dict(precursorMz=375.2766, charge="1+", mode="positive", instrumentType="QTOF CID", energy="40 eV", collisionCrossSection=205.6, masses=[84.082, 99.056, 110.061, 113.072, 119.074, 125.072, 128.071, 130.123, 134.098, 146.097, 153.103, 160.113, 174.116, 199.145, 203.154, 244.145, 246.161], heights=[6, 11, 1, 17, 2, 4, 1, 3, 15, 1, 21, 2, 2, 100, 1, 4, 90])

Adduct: [M+H]+
Precursor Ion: C21H35N4O2+
Fragments: 246.161 C14H20N3O+, 199.145 C10H19N2O2+, 153.103 C8H13N2O+
Formula: C21H34N4O2
Smiles: c1(N2CCN(CCNC(=O)N3CCC(OCC)CC3)CC2)cccc(C)c1
